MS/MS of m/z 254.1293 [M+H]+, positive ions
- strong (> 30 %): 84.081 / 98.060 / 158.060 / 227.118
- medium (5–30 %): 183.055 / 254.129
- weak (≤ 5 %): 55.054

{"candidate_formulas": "C7H17ClFN7 (+0.9 ppm), C15H15N3O (+2.0 ppm), C12H16FN3O2 (-2.5 ppm), C7H19N5O3S (+4.6 ppm); 5 CHNOPSFCl formulas within 5 ppm", "formula": "C15H15N3O", "fragments": "227.118 C14H15N2O+, 158.060 C10H8NO+, 98.060 C5H8NO+", "neutral_losses": "CHN (hydrogen cyanide) to 227.118", "smiles": "N#CCn1c(C(=O)N2CCCC2)cc2ccccc21", "instrument": "Orbitrap ID-X", "collision_energy": "20% (normalized)"}
